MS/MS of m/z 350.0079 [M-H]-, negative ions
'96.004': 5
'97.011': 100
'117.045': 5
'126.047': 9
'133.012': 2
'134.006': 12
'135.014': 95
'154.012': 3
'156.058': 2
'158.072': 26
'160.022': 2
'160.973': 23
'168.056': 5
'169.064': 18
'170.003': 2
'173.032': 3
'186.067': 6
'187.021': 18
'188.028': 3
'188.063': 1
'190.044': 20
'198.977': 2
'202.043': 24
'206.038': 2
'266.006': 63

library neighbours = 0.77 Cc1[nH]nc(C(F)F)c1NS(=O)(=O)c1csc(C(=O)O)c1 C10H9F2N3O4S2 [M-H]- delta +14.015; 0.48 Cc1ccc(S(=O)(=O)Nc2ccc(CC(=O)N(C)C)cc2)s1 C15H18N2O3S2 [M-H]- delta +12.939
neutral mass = 351.0159
formula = C11H11F2N3O4S2
precursor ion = C11H10F2N3O4S2-
smiles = Cc1[nH]nc(C(F)F)c1NS(=O)(=O)c1cc(C(=O)O)sc1C
instrument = Bruker timsTOF Pro 2
collision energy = 40 eV
ccs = 169.3
